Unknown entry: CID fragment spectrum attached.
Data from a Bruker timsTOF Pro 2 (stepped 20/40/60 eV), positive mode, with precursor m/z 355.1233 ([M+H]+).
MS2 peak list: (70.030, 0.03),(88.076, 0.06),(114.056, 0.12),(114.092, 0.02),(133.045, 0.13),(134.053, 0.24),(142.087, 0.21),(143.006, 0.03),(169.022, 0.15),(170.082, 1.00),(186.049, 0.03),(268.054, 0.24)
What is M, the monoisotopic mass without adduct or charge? 354.1146
Elemental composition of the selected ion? C17H21ClFN2O3+
Assign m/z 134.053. C9H7F+
In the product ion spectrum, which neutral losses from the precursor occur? C4H9NO (morpholine) to 268.054
Suggest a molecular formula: C17H20ClFN2O3
How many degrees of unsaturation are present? 8
Q: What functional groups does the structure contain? amide, benzene ring, morpholine, aryl fluoride, aryl chloride
Give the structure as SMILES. O=C(CCC(=O)N1CCOCC1)NC1CC1c1c(F)cccc1Cl
